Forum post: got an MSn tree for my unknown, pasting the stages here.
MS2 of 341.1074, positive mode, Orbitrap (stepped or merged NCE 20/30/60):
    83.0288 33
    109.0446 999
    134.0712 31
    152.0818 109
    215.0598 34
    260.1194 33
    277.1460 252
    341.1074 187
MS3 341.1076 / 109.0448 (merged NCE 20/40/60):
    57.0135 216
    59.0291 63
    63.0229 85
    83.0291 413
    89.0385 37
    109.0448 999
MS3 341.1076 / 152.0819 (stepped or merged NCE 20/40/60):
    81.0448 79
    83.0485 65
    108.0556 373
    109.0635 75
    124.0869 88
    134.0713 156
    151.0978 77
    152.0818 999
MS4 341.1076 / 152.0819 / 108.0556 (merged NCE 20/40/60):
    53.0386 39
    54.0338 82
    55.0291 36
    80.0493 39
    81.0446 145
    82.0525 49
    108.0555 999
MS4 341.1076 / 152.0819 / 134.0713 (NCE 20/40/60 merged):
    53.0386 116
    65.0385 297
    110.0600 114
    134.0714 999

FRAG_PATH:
C14H18FN4O3S+, minus C7H12N4O3S gives C7H6F+
C14H18FN4O3S+, minus C7H8FNO2S gives C7H10N3O+, minus C2H4O gives C5H6N3+
C14H18FN4O3S+, minus C7H8FNO2S gives C7H10N3O+, minus H2O gives C7H8N3+
adduct: [M+H]+
formula: C14H17FN4O3S
smiles: O=S(=O)(Cc1ccccc1F)NCC1CCC(c2ncn[nH]2)O1
